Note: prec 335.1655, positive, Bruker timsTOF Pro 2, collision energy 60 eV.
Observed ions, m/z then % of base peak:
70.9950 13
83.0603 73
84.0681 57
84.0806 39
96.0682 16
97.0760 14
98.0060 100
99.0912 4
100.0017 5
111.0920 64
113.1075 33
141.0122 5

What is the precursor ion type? [M+H]+
Composition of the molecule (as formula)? C15H22N6OS
Which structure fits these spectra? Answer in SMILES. CCN1CCN(C(=O)NCc2cscn2)CC1c1nccn1C
Exam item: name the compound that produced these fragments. 4-ethyl-3-(1-methyl-1H-imidazol-2-yl)-N-[(1,3-thiazol-4-yl)methyl]piperazine-1-carboxamide
